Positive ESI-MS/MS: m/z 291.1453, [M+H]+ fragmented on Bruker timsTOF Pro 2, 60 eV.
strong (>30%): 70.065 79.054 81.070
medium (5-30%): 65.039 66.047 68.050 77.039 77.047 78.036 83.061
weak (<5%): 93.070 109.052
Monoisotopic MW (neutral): 290.1379
Annotated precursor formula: C14H19N4O3+
Key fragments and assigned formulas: 81.070 C6H9+; 79.054 C6H7+; 78.036 C5H4N+; 77.039 C6H5+; 70.065 C4H8N+; 68.050 C4H6N+; 66.047 C5H6+; 65.039 C5H5+
What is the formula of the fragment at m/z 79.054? C6H7+
Loss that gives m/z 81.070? C8H10N4O3
Informative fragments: 70.065 = pyrrolinium (proline/pyrrolidine immonium)
Write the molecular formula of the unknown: C14H18N4O3
RDBE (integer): 8
Detected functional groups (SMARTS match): carboxylic acid; amide; pyrrolidine
2D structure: O=C(O)c1cn(C2CCN(C(=O)C3CC=CCC3)C2)nn1
